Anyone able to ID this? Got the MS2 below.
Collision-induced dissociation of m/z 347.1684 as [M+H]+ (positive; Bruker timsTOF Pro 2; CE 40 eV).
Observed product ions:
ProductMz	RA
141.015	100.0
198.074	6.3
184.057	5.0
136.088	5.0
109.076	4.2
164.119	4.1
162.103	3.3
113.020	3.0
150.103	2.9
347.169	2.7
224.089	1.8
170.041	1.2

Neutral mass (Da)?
346.1605
Assign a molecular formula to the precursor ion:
C18H21F2N4O+
Major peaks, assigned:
198.074 C10H10F2NO+; 184.057 C9H8F2NO+; 162.103 C9H12N3+; 141.015 C7H3F2O+; 109.076 C6H9N2+
m/z 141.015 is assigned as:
C7H3F2O+
Seeing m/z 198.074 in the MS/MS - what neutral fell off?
C8H11N3
Predicted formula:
C18H20F2N4O
Unsaturation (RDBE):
10
Identify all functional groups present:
amide; aniline nitrogen; benzene ring; aryl fluoride
Compound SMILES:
Cc1cnc(C)c(N2CCCN(C(=O)c3ccc(F)cc3F)CC2)n1
What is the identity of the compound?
1-(2,4-difluorobenzoyl)-4-(3,6-dimethylpyrazin-2-yl)-1,4-diazepane
